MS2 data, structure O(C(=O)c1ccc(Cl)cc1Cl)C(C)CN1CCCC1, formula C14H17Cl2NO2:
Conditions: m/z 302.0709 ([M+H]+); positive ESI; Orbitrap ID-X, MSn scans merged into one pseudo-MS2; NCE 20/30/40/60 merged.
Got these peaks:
55.054/93 <C4H7+>
70.065/132 <C4H8N+>
108.984/218 <C6H2Cl+>
112.112/999 <C7H14N+>
172.955/566 <C7H3Cl2O+>
230.997/198 <C10H9Cl2O2+>
302.071/479 <C14H18Cl2NO2+>
